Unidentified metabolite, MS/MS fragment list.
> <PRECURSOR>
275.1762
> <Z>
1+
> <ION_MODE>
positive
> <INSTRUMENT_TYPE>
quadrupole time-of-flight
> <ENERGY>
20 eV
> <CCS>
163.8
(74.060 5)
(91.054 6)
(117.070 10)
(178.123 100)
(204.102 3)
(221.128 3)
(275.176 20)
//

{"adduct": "[M+H]+", "formula": "C16H22N2O2", "smiles": "C=CC(C)NC(=O)N1CCOC(Cc2ccccc2)C1"}
